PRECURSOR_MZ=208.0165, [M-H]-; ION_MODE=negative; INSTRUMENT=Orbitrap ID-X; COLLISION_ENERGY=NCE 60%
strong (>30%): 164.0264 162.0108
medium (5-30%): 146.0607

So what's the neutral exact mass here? 209.0244. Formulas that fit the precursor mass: C8H4FN3O3 (+0.5 ppm), C5H9Cl2N5 (+1.3 ppm), C10H8ClNO2 (-2.8 ppm), C5H5F2N3O4 (-5.0 ppm); 6 CHNOPSFCl formulas within 5 ppm. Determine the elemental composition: C10H8ClNO2. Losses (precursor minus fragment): CH2O2 (formic acid (or H2O + CO)) to 162.0108. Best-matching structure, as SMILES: O=C(O)Cc1c[nH]c2ccc(Cl)cc12. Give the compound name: 5-Chloroindole-3-acetic acid.
